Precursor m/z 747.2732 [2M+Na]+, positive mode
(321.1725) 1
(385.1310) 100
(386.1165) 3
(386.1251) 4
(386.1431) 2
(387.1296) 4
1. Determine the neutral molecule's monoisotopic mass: 362.1413
2. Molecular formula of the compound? C17H22N4O3S
3. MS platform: Bruker timsTOF Pro 2
4. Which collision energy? 40 eV
5. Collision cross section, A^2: 269.4
